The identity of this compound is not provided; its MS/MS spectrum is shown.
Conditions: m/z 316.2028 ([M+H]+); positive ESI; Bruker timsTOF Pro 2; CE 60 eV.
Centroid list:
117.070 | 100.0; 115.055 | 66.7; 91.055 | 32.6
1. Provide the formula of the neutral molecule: C18H25N3O2
2. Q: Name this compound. 3-[(2,3-dihydro-1H-inden-1-yl)[(5-propyl-1,2,4-oxadiazol-3-yl)methyl]amino]propan-1-ol
3. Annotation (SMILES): CCCc1nc(CN(CCCO)C2CCc3ccccc32)no1
